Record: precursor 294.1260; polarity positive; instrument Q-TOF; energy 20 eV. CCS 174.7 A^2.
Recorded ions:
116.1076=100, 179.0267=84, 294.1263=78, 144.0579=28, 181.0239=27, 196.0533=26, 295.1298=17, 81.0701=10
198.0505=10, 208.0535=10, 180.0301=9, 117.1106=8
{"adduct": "[M+H]+", "formula": "C16H20ClNO2", "smiles": "C1CCOC1CCNC(=O)C1CC1c1ccc(Cl)cc1"}
